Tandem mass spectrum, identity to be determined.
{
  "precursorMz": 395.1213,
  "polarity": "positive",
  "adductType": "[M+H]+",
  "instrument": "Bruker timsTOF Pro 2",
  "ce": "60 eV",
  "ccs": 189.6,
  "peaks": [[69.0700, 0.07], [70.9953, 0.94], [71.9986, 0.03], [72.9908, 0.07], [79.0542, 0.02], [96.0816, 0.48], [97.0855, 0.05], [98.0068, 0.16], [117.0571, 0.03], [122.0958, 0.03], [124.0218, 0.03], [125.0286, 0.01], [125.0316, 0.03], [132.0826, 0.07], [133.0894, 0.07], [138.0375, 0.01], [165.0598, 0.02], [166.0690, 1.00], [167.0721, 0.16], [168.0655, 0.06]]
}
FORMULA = C17H22N4O3S2
GROUPS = sulfonamide; thiazole; pyrimidine
SMILES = CS(=O)(=O)N1CCc2c(ncn(Cc3csc(C4CCCC4)n3)c2=O)C1
